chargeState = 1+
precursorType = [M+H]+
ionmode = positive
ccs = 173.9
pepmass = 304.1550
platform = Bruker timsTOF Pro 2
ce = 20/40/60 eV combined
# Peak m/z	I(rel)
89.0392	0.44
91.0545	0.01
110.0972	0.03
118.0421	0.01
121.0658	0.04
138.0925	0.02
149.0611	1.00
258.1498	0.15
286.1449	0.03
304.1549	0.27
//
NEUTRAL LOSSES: CH2O2 (formic acid (or H2O + CO)) to 258.1498
FORMULA: C17H21NO4
RDBE: 8
GROUPS: carboxylic acid; amide; methoxy; benzene ring; pyrrolidine
SMILES: COCc1ccc(C(=O)N2CC3CCCC3(C(=O)O)C2)cc1
